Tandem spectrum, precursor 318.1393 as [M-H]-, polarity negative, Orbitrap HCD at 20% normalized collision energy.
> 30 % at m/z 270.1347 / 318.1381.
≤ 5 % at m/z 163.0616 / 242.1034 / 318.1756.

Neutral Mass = 319.1467
Formula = C15H21N5OS
Groups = amide, thioether
Smiles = n1[nH]c(C2CCC2)nc1NC(=O)C(CCSC)n1cccc1
